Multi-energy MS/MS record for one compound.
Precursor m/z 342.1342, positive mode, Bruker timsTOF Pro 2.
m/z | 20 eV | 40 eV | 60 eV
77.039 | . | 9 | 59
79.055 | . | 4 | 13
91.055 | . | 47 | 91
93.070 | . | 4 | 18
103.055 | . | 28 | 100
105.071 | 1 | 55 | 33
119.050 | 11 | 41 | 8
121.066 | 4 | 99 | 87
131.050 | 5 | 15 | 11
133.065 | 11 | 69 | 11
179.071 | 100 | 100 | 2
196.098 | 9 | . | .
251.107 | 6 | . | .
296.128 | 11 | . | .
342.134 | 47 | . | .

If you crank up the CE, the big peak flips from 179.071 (C10H11O3+) to 103.055 (C8H7+).
ADDUCT: [M+H]+
FORMULA: C19H19NO5
SMILES: O=C(O)COc1ccc(CCNC(=O)C2Cc3ccccc3O2)cc1
